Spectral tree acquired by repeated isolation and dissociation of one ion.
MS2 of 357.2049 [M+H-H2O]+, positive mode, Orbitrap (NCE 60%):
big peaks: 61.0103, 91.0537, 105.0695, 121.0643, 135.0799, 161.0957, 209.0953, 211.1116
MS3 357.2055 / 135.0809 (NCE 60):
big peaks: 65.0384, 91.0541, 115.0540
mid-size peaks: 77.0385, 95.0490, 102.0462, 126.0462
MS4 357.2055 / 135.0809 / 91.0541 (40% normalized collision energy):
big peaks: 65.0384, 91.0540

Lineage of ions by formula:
C22H29O4+, minus C13H18O3 gives C9H11O+, minus C2H4O gives C7H7+
{"formula": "C22H30O5", "smiles": "CC1CC2C(C(O)CC3(C)C2CCC3(O)C(=O)CO)C2(C)C=CC(=O)C=C12", "name": "methylprednisolone"}
